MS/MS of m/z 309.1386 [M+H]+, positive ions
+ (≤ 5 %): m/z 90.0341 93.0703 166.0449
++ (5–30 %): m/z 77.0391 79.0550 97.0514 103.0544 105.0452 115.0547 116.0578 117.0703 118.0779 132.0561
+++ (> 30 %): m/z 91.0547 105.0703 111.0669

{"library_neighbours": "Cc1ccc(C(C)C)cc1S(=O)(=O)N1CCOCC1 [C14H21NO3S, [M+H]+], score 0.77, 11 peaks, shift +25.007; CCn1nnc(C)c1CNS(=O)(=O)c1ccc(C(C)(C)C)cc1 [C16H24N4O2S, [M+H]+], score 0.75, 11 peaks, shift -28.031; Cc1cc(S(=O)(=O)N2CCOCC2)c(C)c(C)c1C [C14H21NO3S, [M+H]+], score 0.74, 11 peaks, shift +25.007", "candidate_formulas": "C14H20N4O2S (+2.0 ppm), C12H25N2O3PS (-3.3 ppm), C11H18F2N4O4 (+5.6 ppm), C17H22FO2P (-9.2 ppm), C12H19F3N4S (+10.0 ppm); 35 CHNOPSFCl formulas within 10 ppm", "formula": "C14H20N4O2S", "fragments": "118.0779 C9H10+, 117.0703 C9H9+, 115.0547 C9H7+, 111.0669 C4H7N4+, 97.0514 C3H5N4+, 79.0550 C6H7+, 77.0391 C6H5+", "smiles": "CCc1n[nH]c(NS(=O)(=O)c2ccc(C(C)(C)C)cc2)n1", "instrument": "Bruker timsTOF Pro 2", "collision_energy": "60 eV", "ccs": "181.8"}
